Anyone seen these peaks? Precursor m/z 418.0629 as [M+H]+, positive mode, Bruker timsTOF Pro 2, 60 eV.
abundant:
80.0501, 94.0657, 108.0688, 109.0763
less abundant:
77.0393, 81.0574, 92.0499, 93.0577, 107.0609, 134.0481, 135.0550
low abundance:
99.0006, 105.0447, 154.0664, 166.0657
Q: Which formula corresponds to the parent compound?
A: C19H16ClN3O4S
Q: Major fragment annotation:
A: 135.0550 C7H7N2O+; 109.0763 C6H9N2+; 108.0688 C6H8N2+; 107.0609 C6H7N2+; 94.0657 C6H8N+; 93.0577 C6H7N+; 92.0499 C6H6N+; 77.0393 C6H5+
Q: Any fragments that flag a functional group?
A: 77.0393 = phenyl
Q: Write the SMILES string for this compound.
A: O=C(Nc1ccccc1)Nc1cccc(NS(=O)(=O)c2cccc(Cl)c2O)c1
